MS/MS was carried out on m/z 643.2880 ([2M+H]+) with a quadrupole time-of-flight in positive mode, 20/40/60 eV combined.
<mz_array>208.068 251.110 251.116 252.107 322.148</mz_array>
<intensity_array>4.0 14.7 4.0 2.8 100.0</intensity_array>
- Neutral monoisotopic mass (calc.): 321.1401
- Which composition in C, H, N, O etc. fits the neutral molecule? C15H17F2N5O
- What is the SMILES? CCNC(=O)N1CCn2c(Cc3c(F)cccc3F)nnc2C1
- What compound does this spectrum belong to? 3-[(2,6-difluorophenyl)methyl]-N-ethyl-5H,6H,7H,8H-[1,2,4]triazolo[4,3-a]pyrazine-7-carboxamide
